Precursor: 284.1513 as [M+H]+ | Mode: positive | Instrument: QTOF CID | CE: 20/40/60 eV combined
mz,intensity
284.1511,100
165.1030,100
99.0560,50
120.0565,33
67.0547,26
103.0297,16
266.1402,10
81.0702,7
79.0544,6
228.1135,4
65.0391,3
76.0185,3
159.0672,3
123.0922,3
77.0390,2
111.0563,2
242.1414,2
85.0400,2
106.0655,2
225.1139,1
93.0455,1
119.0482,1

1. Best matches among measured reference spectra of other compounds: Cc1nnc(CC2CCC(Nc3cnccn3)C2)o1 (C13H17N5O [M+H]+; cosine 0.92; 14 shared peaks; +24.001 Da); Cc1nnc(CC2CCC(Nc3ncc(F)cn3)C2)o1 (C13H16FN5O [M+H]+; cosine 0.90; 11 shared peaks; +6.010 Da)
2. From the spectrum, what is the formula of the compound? C15H17N5O
3. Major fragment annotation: 165.1030 C9H13N2O+, 120.0565 C6H6N3+, 103.0297 C6H3N2+, 99.0560 C4H7N2O+, 67.0547 C5H7+
4. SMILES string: Cc1nnc(CC2CCC(Nc3ccc(C#N)cn3)C2)o1
5. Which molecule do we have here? 6-{[(1S,3R)-3-[(5-methyl-1,3,4-oxadiazol-2-yl)methyl]cyclopentyl]amino}pyridine-3-carbonitrile
